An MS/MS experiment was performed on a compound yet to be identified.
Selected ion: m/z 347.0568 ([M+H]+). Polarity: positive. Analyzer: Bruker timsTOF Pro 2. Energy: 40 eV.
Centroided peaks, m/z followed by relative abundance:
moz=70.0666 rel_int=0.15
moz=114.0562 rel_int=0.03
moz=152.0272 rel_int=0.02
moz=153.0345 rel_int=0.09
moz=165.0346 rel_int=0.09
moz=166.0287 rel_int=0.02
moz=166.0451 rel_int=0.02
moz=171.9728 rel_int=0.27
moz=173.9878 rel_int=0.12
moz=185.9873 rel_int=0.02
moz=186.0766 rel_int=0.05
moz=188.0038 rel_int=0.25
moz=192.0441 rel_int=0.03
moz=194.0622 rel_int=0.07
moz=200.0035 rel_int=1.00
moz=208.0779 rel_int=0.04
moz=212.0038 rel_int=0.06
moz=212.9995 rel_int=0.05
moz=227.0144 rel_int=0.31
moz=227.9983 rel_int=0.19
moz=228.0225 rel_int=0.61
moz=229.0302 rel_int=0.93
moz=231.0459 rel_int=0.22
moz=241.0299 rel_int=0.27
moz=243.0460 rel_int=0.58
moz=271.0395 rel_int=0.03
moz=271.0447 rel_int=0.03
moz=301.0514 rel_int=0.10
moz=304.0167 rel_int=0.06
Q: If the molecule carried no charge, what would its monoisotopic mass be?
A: 346.0487
Q: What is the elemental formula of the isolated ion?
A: C14H17Cl2N2O4+
Q: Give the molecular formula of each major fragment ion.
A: 243.0460 C11H13Cl2N2+, 229.0302 C10H11Cl2N2+, 200.0035 C9H8Cl2N+
Q: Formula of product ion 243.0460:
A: C11H13Cl2N2+
Q: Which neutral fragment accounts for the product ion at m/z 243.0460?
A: C3H4O4
Q: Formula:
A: C14H16Cl2N2O4
Q: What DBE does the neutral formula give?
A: 7
Q: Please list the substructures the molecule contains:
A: carboxylic acid; amide; aniline nitrogen; benzene ring; piperazine; aryl chloride
Q: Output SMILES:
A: O=C(O)COCC(=O)N1CCN(c2ccc(Cl)c(Cl)c2)CC1
Q: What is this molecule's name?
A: 2-{2-[4-(3,4-dichlorophenyl)piperazin-1-yl]-2-oxoethoxy}acetic acid
